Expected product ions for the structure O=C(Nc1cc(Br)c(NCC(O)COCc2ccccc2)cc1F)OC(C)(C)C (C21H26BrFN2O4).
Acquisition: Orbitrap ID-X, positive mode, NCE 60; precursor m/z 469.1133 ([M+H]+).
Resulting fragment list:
-----
65.0385;4
91.0542;100
149.0510;3
212.0871;3
216.9772;7
229.1136;22
260.9668;19
273.1033;18
-----
